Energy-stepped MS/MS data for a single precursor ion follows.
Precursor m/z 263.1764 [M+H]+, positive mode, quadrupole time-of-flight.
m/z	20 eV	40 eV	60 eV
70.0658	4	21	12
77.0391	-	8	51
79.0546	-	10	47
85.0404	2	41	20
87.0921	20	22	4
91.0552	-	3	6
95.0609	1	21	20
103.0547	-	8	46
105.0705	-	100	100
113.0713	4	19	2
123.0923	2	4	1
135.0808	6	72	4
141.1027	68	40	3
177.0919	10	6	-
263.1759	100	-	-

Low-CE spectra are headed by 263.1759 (C15H23N2O2+); high-CE spectra are headed by 105.0705 (C8H9+).
Chemical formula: C15H22N2O2
What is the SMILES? Cc1ccc(OCCC(=O)N2CCC(N)C2)c(C)c1
